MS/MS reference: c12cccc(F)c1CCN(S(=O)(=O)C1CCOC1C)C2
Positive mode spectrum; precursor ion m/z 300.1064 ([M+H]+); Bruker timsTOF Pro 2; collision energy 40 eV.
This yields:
83.0493 (9) = C5H7O+ | 85.0659 (27) = C5H9O+ | 96.0821 (6) | 103.0553 (9) | 109.0461 (14) = C7H6F+ | 114.0914 (5) | 122.0519 (15) = C8H7F+ | 123.0603 (17) = C8H8F+ | 131.0689 (6) | 135.0490 (12) | 135.0607 (23) = C9H8F+ | 148.0548 (17) = C9H7FN+ | 150.0728 (100) | 152.0876 (66) = C9H11FN+ | 176.0866 (15) | 178.1021 (8) | 179.1094 (6) | 190.1052 (13) | 190.1261 (8)
CCS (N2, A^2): 159.8
